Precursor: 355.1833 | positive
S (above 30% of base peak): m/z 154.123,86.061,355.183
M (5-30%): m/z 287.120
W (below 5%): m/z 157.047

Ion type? [M+H]+
Candidate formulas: C18H24F2N2O3 (+1.5 ppm), C12H26N4O8 (+2.7 ppm), C15H28F2N2O3S (-8.0 ppm); 50 CHNOPSFCl formulas within 10 ppm
Identify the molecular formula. C18H24F2N2O3
Give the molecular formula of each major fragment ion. 287.120 C13H17F2N2O3+; 154.123 C9H16NO+; 86.061 C4H8NO+
Mass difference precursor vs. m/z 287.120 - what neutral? C5H8
Detected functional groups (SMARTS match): amide; tertiary amine; benzene ring; morpholine
Suggested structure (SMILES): O=C(NCc1cccc(OC(F)F)c1)C1COCCN1C1CCCC1
MS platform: Bruker timsTOF Pro 2
Collision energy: 20/40/60 eV combined
CCS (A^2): 180.7
